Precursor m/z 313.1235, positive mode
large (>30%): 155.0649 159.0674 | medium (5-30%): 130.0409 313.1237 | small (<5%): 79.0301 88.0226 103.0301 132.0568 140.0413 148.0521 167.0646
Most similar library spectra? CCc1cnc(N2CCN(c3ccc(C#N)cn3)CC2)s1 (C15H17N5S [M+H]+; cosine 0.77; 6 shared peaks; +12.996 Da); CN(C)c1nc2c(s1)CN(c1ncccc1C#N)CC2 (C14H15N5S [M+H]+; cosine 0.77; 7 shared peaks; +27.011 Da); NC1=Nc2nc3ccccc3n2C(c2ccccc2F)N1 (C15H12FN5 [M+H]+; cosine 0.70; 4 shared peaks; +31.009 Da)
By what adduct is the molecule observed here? [M+H]+
So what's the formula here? C15H16N6S
Which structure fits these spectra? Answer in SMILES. CN(C)c1nc2c(s1)CN(c1ccc3nccnc3n1)CC2
Instrument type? Bruker timsTOF Pro 2
CE: 20/40/60 eV combined
CCS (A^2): 174.2
